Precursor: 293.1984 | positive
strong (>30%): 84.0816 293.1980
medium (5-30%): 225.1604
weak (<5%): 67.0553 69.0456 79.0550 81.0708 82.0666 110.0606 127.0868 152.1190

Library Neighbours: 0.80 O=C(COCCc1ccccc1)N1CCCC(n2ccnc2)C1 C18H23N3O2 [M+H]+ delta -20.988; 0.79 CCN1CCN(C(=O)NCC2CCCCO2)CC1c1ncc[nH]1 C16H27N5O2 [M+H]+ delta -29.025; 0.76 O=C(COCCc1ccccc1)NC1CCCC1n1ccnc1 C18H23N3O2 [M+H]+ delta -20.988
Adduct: [M+H]+
Formula: C15H24N4O2
Precursor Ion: C15H25N4O2+
Groups: alcohol, urea, piperidine, imidazole
Smiles: O=C(NC1CCC(O)CC1)N1CCC(n2ccnc2)CC1
Instrument: Bruker timsTOF Pro 2
Collision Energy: stepped 20/40/60 eV
